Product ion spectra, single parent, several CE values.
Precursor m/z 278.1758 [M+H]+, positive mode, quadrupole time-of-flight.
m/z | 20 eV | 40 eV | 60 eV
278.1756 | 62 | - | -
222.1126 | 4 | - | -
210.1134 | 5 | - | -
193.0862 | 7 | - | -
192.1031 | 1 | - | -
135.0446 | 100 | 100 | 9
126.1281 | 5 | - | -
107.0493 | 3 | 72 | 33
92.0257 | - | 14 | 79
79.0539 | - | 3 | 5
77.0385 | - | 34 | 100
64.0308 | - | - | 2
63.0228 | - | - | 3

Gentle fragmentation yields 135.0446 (C8H7O2+) as the main ion, while stronger fragmentation makes 77.0385 (C6H5+) the main ion.
Note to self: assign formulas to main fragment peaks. 135.0446 C8H7O2+; 107.0493 C7H7O+; 92.0257 C6H4O+; 77.0385 C6H5+. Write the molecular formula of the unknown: C16H23NO3. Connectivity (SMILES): COc1cccc(C(=O)N2CCCOC(C(C)C)C2)c1.
